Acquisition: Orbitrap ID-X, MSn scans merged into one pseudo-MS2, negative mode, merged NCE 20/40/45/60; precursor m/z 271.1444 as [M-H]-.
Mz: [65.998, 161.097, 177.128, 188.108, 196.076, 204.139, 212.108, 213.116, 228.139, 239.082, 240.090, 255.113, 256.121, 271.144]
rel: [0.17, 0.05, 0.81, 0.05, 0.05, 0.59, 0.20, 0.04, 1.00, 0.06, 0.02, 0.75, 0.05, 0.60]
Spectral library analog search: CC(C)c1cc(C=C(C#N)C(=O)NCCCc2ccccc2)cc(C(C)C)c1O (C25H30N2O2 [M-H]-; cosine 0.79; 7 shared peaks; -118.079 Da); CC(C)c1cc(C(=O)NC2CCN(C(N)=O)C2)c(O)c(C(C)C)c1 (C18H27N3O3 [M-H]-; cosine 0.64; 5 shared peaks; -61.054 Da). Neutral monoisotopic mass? 272.1525. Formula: C16H20N2O2. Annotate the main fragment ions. 256.121 C15H16N2O2-; 255.113 C15H15N2O2-; 228.139 C15H18NO-; 212.108 C14H14NO-; 204.139 C13H18NO-; 196.076 C13H10NO-; 177.128 C12H17O-; 65.998 C3NO-. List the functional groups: amide; phenol; nitrile; benzene ring. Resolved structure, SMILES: CC(C)c1cc(C=C(C#N)C(N)=O)cc(C(C)C)c1O.
